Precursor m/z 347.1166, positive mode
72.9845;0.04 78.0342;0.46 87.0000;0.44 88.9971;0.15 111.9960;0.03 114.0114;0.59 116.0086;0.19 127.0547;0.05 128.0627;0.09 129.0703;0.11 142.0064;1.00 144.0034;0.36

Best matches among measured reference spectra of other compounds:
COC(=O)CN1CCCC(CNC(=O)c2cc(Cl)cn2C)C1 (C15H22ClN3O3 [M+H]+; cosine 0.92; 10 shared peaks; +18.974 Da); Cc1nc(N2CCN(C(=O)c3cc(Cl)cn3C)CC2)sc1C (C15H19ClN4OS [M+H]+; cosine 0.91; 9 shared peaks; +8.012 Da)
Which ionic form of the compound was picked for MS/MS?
[M+H]+
Possible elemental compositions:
C18H19ClN2O3 (+2.6 ppm), C16H15FN4O4 (+4.6 ppm), C12H24Cl2N2O5 (+8.9 ppm); 92 CHNOPSFCl formulas within 10 ppm
Elemental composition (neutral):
C18H19ClN2O3
Resolved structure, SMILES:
COC(=O)C1CN(C(=O)c2cc(Cl)cn2C)CC1c1ccccc1
Which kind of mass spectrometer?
Bruker timsTOF Pro 2
Collision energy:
60 eV
Collision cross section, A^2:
181.2
